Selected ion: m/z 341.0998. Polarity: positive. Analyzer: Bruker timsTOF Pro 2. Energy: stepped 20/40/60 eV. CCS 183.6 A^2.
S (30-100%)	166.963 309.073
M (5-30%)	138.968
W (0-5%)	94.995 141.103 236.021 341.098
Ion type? [M+H]+
What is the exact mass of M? 340.0915
Formula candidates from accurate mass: C15H20N2O3S2 (+2.9 ppm), C18H11F3N4 (-3.1 ppm), C12H22ClFN4S2 (-9.8 ppm); 93 CHNOPSFCl formulas within 10 ppm
Which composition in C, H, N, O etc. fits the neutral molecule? C15H20N2O3S2
What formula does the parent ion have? C15H21N2O3S2+
Fragment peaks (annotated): 309.073 C14H17N2O2S2+, 166.963 C7H3OS2+, 138.968 C6H3S2+
How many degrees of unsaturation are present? 7
What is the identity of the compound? 1-(2,2-dimethoxyethyl)-4-{thieno[3,2-b]thiophene-2-carbonyl}piperazine
Canonical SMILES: COC(CN1CCN(C(=O)c2cc3sccc3s2)CC1)OC
